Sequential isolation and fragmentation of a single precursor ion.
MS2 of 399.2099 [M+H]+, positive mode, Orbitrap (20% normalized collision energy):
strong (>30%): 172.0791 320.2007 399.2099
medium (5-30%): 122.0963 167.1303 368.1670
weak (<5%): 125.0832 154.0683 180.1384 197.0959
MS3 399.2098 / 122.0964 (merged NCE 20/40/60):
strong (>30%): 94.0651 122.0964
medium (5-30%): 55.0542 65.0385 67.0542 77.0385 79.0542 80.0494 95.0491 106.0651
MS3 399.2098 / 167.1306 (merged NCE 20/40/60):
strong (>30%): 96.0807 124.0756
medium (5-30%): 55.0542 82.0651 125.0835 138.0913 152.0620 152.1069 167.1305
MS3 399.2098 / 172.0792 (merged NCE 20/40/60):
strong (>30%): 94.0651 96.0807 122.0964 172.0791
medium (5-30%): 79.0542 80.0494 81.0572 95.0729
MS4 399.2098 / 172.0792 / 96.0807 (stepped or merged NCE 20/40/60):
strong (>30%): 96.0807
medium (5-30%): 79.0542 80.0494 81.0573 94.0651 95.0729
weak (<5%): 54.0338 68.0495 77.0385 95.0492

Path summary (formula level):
C23H31N2O2S+, minus C15H19NO2S gives C8H12N+
C23H31N2O2S+, minus C13H14NOS gives C10H17NO+
C23H31N2O2S+, minus C15H17NO gives C8H14NOS+, minus C2H4OS gives C6H10N+
{"formula": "C23H30N2O2S", "smiles": "CN=S1(=O)CCCC2(CCCN2C(=O)CCCc2ccc3ccccc3c2)C1"}
